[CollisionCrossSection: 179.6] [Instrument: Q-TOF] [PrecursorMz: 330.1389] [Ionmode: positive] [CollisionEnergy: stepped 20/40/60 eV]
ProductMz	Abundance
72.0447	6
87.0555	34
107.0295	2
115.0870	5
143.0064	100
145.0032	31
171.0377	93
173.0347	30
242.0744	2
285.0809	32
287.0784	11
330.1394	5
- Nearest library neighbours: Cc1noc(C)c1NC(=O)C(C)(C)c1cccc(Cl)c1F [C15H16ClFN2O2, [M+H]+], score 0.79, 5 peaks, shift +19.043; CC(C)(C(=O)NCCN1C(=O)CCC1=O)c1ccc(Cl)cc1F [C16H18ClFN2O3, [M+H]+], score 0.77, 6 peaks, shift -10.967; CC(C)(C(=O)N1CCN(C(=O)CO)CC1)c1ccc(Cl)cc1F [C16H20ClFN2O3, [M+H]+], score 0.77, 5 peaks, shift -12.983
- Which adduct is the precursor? [M+H]+
- what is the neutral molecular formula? C15H21ClFN3O2
- Which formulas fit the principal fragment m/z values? 285.0809 C13H15ClFN2O2+, 171.0377 C9H9ClF+, 115.0870 C5H11N2O+, 87.0555 C3H7N2O+, 72.0447 C3H6NO+
- Losses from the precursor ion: C2H7N (dimethylamine or ethylamine) to 285.0809
- Substructures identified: amide, urea, benzene ring, aryl fluoride, aryl chloride
- Output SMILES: CN(C)C(=O)NCCNC(=O)C(C)(C)c1ccc(Cl)cc1F
- Proper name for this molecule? 2-(4-chloro-2-fluorophenyl)-N-{2-[(dimethylcarbamoyl)amino]ethyl}-2-methylpropanamide
